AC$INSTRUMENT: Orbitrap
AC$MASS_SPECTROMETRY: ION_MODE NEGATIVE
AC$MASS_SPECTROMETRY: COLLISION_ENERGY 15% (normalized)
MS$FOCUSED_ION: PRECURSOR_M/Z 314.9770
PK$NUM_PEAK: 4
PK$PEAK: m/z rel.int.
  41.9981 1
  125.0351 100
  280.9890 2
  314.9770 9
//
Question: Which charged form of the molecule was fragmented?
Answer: [M-H]-
Question: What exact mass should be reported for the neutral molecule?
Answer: 315.9840
Question: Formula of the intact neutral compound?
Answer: C12H10Cl2N2O2S
Question: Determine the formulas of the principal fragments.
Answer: 125.0351 C5H5N2O2-
Question: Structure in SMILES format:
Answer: O=c1cc(CSCc2ccc(Cl)cc2Cl)[nH]c(=O)[nH]1
